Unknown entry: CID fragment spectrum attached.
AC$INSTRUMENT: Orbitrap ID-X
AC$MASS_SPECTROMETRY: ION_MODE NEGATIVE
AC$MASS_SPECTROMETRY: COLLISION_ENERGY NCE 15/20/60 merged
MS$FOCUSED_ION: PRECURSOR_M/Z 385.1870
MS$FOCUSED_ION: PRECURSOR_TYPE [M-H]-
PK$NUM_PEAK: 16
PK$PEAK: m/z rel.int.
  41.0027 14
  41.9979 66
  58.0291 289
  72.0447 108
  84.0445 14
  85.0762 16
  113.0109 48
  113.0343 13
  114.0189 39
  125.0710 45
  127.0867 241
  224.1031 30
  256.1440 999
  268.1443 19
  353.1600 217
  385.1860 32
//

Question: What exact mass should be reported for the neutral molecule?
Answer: 386.1954
Question: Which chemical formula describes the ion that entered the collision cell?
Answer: C20H25N4O4-
Question: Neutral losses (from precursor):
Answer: CH4O (methanol) to 353.1600
Question: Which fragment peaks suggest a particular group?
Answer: 41.9979 = cyanate
Question: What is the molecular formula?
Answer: C20H26N4O4
Question: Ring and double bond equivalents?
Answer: 10
Question: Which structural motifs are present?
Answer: ester, amide, methoxy, urea, benzene ring, indole, piperazine
Question: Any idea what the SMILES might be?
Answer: COC(=O)C(C)NC(=O)N1CCN(C(=O)CCc2c[nH]c3ccccc23)CC1
